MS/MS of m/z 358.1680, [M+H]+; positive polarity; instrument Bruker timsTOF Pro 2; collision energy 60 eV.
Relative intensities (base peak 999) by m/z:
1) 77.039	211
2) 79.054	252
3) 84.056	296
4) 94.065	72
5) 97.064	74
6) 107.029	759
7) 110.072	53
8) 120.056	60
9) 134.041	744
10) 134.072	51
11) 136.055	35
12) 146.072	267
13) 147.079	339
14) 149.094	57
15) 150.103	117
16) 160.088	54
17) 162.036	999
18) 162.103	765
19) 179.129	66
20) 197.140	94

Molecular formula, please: C18H20FN5O2
What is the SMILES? Cn1cnnc1C1CC(O)C(CNC(=O)c2cc3c(F)cccc3[nH]2)C1
